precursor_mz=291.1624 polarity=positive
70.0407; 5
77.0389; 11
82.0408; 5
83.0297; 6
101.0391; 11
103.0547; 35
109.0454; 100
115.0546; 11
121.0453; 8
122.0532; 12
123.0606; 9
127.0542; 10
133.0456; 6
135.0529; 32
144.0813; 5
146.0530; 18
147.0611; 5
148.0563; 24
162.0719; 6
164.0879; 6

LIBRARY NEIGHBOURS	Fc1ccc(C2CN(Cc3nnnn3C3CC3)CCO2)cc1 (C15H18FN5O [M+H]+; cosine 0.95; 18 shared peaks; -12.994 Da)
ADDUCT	[M+H]+
FORMULA	C15H19FN4O
FRAGMENTS	148.0563 C9H7FN+, 109.0454 C7H6F+, 103.0547 C8H7+
SMILES	c1cc(F)ccc1C1CN(Cc2cnnn2CC)CCO1
INSTRUMENT	Bruker timsTOF Pro 2
COLLISION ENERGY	60 eV
CCS	172.9
